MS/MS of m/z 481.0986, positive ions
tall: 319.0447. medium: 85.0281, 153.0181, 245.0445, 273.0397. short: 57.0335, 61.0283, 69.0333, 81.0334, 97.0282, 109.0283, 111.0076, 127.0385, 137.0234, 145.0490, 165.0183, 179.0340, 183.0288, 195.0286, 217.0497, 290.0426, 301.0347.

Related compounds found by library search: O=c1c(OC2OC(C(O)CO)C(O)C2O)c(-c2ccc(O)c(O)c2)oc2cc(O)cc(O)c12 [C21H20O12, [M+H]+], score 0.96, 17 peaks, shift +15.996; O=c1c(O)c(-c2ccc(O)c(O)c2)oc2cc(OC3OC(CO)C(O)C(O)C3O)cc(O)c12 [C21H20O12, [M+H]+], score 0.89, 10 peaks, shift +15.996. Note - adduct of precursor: [M+H]+. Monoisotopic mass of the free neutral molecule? 480.0904. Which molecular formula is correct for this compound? C21H20O13. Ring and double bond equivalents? 12. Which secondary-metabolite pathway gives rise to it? Shikimates and Phenylpropanoids; Flavonoids. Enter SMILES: O=c1c(OC2OC(CO)C(O)C(O)C2O)c(-c2cc(O)c(O)c(O)c2)oc2cc(O)cc(O)c12. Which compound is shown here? myricetin-3-O-hexoside. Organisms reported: Betula pubescens, Betula pendula, Vitis vinifera, Trifolium repens and 57 more. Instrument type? Orbitrap ID-X. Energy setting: merged NCE 15/20/60.
